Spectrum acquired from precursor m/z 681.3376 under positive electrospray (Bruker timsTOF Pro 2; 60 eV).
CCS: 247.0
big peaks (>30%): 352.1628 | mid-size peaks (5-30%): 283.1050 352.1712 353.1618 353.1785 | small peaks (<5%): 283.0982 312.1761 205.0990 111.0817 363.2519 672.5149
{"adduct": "[2M+Na]+", "formula": "C18H23N3O3", "fragments": "352.1628 C18H23N3NaO3+, 283.1050 C14H16N2NaO3+", "rdbe": "9", "smiles": "CC(=O)Nc1c(C)ccc(NC(=O)C2CC(=O)N(C3CC3)C2)c1C"}
